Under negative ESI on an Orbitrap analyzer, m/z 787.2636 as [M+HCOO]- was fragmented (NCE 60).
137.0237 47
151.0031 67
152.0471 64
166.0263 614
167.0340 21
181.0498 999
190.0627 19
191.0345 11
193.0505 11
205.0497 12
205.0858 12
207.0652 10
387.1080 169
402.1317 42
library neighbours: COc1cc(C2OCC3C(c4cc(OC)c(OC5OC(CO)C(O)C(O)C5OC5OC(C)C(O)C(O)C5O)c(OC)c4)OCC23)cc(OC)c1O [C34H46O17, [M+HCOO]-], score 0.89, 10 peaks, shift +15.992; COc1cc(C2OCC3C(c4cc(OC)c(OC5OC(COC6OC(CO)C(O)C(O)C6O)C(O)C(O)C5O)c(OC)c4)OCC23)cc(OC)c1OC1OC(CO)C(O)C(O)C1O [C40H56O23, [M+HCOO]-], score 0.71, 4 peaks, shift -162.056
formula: C34H46O18
fragments: 181.0498 C9H9O4-, 152.0471 C8H8O3-
class: Lignan glycosides
groups: alcohol, methoxy, glycoside, benzene ring
name: Liriodendrin
smiles: COc1cc(C2OCC3C(c4cc(OC)c(OC5OC(CO)C(O)C(O)C5O)c(OC)c4)OCC23)cc(OC)c1OC1OC(CO)C(O)C(O)C1O
reported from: Eleutherococcus senticosus, Viscum album, Kalopanax septemlobus and others
